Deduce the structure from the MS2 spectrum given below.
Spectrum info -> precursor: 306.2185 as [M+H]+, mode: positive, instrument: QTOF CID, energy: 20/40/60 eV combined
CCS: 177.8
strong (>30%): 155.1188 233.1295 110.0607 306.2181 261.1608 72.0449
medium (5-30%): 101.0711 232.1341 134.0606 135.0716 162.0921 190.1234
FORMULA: C17H27N3O2
SMILES: CCCOc1cccc(NC2CCN(C(=O)N(C)C)CC2)c1
